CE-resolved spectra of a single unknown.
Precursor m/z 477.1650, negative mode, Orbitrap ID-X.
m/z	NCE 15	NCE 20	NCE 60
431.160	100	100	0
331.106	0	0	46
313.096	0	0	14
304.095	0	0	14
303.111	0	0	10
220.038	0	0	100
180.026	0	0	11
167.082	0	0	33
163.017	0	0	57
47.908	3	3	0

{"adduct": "[M+HCOO]-", "formula": "C20H24F4N2O4", "smiles": "CC(C)(C)OC(=O)N1CCC(C(=O)NCC(=O)c2ccc(F)c(C(F)(F)F)c2)CC1"}
